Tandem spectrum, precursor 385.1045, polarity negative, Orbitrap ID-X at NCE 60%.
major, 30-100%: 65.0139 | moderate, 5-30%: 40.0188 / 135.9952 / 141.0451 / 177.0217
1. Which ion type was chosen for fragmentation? [M-H]-
2. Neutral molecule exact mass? 386.1121
3. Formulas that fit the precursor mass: C25H16F2O2 (-0.2 ppm), C17H18ClF3N4O (-0.9 ppm), C20H14N6O3 (-2.5 ppm), C14H19ClN6O5 (+3.2 ppm), C14H27ClN2O4S2 (+4.4 ppm); 78 CHNOPSFCl formulas within 5 ppm
4. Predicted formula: C17H18ClF3N4O
5. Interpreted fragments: 141.0451 C9H5N2-; 65.0139 C3HN2-; 40.0188 C2H2N-
6. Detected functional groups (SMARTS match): amide; tertiary amine; benzene ring; pyrrolidine; pyrazole; trifluoromethyl; aryl chloride
7. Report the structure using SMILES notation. O=C(NCC1CCN(CC(F)(F)F)C1)c1cc(-c2ccccc2Cl)n[nH]1
